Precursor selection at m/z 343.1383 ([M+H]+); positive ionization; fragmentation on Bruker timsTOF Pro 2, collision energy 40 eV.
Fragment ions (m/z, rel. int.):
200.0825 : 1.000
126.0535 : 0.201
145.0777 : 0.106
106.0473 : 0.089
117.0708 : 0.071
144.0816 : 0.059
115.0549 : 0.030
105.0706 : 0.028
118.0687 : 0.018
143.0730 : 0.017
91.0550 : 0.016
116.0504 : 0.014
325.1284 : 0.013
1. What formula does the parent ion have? C15H18F3N4O2+
2. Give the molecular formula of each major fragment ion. 126.0535 C4H7F3N+; 106.0473 C4H6F2N+
3. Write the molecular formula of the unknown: C15H17F3N4O2
4. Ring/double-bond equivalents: 8
5. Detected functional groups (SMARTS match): amide, alcohol, benzene ring, trifluoromethyl
6. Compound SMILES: Cc1cc(C)cc(-n2ncc(C(=O)N(CCO)CC(F)(F)F)n2)c1
7. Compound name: 2-(3,5-dimethylphenyl)-N-(2-hydroxyethyl)-N-(2,2,2-trifluoroethyl)-2H-1,2,3-triazole-4-carboxamide
